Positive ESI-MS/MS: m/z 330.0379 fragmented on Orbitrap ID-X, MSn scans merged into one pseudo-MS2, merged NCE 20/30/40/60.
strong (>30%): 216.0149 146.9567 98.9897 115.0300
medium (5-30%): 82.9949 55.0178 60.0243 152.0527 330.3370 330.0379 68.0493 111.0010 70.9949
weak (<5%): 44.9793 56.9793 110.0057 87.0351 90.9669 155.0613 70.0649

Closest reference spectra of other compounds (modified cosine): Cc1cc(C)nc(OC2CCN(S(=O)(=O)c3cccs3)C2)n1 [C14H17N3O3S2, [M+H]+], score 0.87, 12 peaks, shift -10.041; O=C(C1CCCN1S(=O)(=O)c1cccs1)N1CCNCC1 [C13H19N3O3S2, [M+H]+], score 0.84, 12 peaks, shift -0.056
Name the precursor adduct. [M+H]+
Possible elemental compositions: C12H12FN3O3S2 (+0.6 ppm), C14H16ClNO2S2 (-1.4 ppm), C12H7ClF3N5O (+4.6 ppm); 50 CHNOPSFCl formulas within 5 ppm
Formula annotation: C12H12FN3O3S2
Which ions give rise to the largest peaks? 216.0149 C8H10NO2S2+, 146.9567 C4H3O2S2+, 115.0300 C4H4FN2O+, 82.9949 C4H3S+, 68.0493 C4H6N+, 55.0178 C3H3O+
Report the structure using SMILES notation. O=S(=O)(c1cccs1)N1CCC(Oc2ncc(F)cn2)C1
